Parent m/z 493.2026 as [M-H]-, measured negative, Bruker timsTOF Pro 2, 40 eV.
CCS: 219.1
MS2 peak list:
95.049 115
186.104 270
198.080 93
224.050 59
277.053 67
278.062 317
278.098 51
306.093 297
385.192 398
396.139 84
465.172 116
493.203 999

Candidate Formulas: C25H30N6O3S (-0.3 ppm), C23H37Cl2FN2O4 (-3.2 ppm), C27H39ClO2S2 (+3.8 ppm), C27H34Cl2F2N2 (+6.4 ppm), C15H40ClN8O2PS2 (-8.7 ppm); 299 CHNOPSFCl formulas within 10 ppm
Formula: C25H30N6O3S
Precursor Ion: C25H29N6O3S-
Fragments: 465.172 C23H25N6O3S-, 186.104 C11H12N3-
Neutral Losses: C2H4 (ethylene) to 465.172
Smiles: CCn1c(CCC(=O)Nc2cc(C)nn2Cc2ccccc2)nc2cc(S(=O)(=O)N(C)C)ccc21
